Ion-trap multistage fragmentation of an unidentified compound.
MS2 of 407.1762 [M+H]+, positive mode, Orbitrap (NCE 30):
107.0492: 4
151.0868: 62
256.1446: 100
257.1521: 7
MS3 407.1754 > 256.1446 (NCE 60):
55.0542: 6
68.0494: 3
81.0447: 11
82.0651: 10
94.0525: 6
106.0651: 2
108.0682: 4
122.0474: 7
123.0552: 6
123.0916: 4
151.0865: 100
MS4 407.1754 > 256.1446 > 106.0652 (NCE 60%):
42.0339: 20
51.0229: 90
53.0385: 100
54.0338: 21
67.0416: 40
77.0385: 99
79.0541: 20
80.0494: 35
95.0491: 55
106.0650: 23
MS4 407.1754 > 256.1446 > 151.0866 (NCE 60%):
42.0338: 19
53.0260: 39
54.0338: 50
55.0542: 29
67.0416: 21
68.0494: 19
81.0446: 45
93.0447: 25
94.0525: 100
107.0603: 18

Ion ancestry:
C19H27N4O4S+ -(C4H9NO3S)-> C15H18N3O+ -(C8H10N2O)-> C7H8N+
C19H27N4O4S+ -(C4H9NO3S)-> C15H18N3O+ -(C7H7N)-> C8H11N2O+
Composition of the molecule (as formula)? C19H26N4O4S. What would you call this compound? 1-methyl-N-{4-[(4-morpholinylsulfonyl)methyl]phenyl}-3-propyl-1H-pyrazole-5-carboxamide. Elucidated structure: CCCc1cc(C(=O)Nc2ccc(CS(=O)(=O)N3CCOCC3)cc2)n(C)n1.
